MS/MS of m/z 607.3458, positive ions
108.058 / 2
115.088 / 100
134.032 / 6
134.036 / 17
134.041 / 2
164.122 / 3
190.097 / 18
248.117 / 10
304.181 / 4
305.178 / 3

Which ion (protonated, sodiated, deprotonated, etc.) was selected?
[2M+H]+
Candidate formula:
C15H21N5O2
Note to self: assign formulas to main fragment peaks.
190.097 C10H12N3O+, 134.036 C6H4N3O+, 115.088 C5H11N2O+
Contained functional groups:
lactam, nitrile, urea
Structure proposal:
CC(C)(C)n1cc(C#N)cc1NC(=O)NCC1CCC(=O)N1
Which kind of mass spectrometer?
Bruker timsTOF Pro 2
Energy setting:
40 eV
Collision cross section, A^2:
235.2
